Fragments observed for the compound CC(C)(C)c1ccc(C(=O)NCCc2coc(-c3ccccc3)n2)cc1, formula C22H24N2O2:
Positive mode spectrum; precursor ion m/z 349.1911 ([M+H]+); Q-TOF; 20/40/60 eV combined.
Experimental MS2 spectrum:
[(91.054, 99)|(104.050, 70) [C7H6N+]|(105.070, 110)|(115.054, 20) [C9H7+]|(117.070, 46) [C9H9+]|(118.078, 151) [C9H10+]|(133.102, 59) [C10H13+]|(144.081, 23) [C10H10N+]|(146.073, 158) [C10H10O+]|(161.097, 999) [C11H13O+]|(172.076, 341) [C11H10NO+]|(331.180, 27) [C22H23N2O+]|(349.191, 499) [C22H25N2O2+]]
